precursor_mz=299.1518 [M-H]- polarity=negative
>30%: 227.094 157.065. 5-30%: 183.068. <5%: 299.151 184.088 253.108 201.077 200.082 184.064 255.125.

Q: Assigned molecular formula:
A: C16H20N4O2
Q: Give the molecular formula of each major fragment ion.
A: 227.094 C12H11N4O-; 183.068 C10H7N4-; 157.065 C11H9O-
Q: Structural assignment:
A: CCOC1CC(NC(=O)c2ccc(-c3nnc(C)[nH]3)cc2)C1
Q: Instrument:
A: Bruker timsTOF Pro 2
Q: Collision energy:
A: 40 eV
Q: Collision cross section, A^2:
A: 188.5
